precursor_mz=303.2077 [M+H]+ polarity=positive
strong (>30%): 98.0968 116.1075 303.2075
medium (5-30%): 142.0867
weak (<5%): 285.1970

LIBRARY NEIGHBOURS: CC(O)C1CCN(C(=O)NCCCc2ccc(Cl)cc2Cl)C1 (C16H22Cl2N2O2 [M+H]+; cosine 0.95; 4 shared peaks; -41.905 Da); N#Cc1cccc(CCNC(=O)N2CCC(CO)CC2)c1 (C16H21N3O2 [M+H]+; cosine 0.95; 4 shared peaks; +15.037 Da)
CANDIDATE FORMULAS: C18H26N2O2 (+3.3 ppm), C8H24F2N8O2 (+4.6 ppm), C13H26F4N2O (+7.6 ppm), C15H27F5 (-9.5 ppm); 12 CHNOPSFCl formulas within 10 ppm
FORMULA: C18H26N2O2
FRAGMENTS: 285.1970 C18H25N2O+; 142.0867 C7H12NO2+; 116.1075 C6H14NO+; 98.0968 C6H12N+
GROUPS: alcohol, urea, benzene ring, pyrrolidine
SMILES: c1cccc2c1CC(CCNC(=O)N1CCC(C(C)O)C1)C2
NAME: N-[2-(2,3-dihydro-1H-inden-2-yl)ethyl]-3-(1-hydroxyethyl)pyrrolidine-1-carboxamide
INSTRUMENT: Bruker timsTOF Pro 2
COLLISION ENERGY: 20 eV
CCS: 171.4
